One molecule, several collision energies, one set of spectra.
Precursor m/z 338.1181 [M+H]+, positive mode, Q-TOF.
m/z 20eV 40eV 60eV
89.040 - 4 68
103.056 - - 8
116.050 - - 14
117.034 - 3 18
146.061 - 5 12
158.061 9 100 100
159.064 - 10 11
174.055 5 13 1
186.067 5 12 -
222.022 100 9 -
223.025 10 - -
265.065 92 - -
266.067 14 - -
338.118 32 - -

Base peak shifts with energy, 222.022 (C10H8NO3S+) first, then 158.061 (C10H8NO+) at the top of the ramp.
{"fragments": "265.065 C12H13N2O3S+, 222.022 C10H8NO3S+, 158.061 C10H8NO+, 146.061 C9H8NO+, 116.050 C8H6N+", "formula": "C15H19N3O4S", "smiles": "Cc1nc(-c2ccc(S(=O)(=O)N(C)CC(=O)N(C)C)cc2)co1"}
